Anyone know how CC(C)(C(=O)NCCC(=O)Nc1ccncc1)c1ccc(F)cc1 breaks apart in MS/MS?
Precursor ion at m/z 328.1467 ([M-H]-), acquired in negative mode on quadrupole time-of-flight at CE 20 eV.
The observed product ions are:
strong (>30%): 147.0565 [C8H7N2O-] 328.1463 [C18H19FN3O2-]
medium (5-30%): 93.0460 [C5H5N2-] 148.0396
Ion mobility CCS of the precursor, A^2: 185.1
